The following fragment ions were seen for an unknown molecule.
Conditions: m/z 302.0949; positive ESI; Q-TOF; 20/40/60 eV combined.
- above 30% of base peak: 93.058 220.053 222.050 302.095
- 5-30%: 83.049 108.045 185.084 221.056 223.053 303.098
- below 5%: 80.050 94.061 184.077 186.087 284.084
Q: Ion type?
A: [M+H]+
Q: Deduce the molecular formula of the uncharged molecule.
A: C17H16ClNO2
Q: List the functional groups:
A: amide, benzene ring, aryl chloride
Q: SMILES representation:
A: O=C(Nc1ccccc1Oc1ccccc1Cl)C1CCC1
